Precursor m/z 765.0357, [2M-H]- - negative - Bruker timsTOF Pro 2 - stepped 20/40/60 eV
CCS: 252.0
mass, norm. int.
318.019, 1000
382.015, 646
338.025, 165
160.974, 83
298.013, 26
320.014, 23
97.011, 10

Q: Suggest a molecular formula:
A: C12H12F3N3O4S2
Q: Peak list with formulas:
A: 160.974 C5H5O2S2-
Q: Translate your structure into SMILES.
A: Cc1cc(S(=O)(=O)Nc2cc(C)n(CC(F)(F)F)n2)sc1C(=O)O
